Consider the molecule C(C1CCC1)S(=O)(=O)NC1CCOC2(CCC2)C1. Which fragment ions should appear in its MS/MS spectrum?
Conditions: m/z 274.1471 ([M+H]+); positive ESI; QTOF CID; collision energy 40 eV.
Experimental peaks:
mz,intensity
74.061,60
77.039,61
79.055,100
82.042,21
96.082,18
110.073,17
125.098,40
142.124,24
